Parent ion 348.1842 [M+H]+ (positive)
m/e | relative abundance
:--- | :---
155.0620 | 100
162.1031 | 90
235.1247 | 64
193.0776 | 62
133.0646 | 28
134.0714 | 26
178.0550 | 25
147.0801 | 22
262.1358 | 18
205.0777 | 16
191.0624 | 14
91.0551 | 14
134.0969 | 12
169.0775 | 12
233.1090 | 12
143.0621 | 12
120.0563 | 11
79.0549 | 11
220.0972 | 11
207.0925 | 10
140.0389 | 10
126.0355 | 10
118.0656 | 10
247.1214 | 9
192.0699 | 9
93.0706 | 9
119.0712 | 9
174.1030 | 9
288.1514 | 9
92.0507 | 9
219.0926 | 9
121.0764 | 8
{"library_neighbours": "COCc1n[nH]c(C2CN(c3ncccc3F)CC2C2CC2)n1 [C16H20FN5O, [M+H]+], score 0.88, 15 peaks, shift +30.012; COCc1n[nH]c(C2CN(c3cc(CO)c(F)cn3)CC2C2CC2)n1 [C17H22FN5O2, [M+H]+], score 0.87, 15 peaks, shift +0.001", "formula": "C17H22FN5O2", "precursor_ion": "C17H23FN5O2+", "fragments": "235.1247 C13H16FN2O+, 205.0777 C11H10FN2O+, 193.0776 C10H10FN2O+, 191.0624 C10H8FN2O+, 169.0775 C8H10FN2O+, 162.1031 C9H12N3+, 155.0620 C7H8FN2O+, 134.0714 C7H8N3+", "smiles": "COCc1n[nH]c(C2CN(c3nc(OC)ccc3F)CC2C2CC2)n1", "instrument": "Bruker timsTOF Pro 2", "collision_energy": "40 eV"}
